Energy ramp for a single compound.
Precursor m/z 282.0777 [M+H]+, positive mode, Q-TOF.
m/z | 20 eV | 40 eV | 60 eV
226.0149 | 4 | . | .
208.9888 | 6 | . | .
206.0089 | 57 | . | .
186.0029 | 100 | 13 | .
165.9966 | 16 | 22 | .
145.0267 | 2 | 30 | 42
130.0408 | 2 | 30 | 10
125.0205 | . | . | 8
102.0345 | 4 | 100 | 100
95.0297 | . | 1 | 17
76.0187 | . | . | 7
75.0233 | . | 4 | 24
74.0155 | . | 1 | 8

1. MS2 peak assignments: 206.0089 C7H6F2NO2S+; 186.0029 C7H5FNO2S+; 165.9966 C7H4NO2S+; 145.0267 C7H4F3+; 75.0233 C6H3+
2. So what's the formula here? C11H14F3NO2S
3. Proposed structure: CC(C)CNS(=O)(=O)c1ccccc1C(F)(F)F
